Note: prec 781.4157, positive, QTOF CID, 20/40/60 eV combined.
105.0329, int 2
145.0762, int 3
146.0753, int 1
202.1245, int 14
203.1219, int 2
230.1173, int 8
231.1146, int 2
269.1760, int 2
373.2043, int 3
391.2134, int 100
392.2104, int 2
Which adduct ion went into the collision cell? [2M+H]+. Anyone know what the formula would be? C23H26N4O2. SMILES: CC1(C(=O)NCCc2ccc3cn[nH]c3c2)CCCN(C(=O)c2ccccc2)C1.
